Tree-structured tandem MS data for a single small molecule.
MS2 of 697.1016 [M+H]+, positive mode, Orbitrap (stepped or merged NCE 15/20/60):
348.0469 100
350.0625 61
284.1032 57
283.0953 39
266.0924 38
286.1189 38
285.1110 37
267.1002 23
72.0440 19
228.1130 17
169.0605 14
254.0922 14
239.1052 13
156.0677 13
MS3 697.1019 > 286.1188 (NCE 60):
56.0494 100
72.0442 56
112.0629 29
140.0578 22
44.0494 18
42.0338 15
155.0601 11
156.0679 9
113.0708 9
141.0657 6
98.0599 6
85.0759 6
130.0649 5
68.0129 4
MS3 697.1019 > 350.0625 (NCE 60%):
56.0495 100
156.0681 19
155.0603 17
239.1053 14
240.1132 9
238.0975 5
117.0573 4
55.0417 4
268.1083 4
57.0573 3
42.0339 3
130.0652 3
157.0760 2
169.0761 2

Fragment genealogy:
C30H29N6O6S4+ -(C15H13N3O3S2)-> C15H16N3O3S2+
Empirical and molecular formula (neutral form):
C30H28N6O6S4
Class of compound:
Organoheterocyclic compounds / Indoles and derivatives
Resolved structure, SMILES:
CN1C(=O)C23CC4(C56CC78SSC(CO)(C(=O)N7C5Nc5ccccc56)N(C)C8=O)c5ccccc5NC4N2C(=O)C1(CO)SS3
Which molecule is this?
Chaetocin
Which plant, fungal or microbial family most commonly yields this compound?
Chaetomiaceae
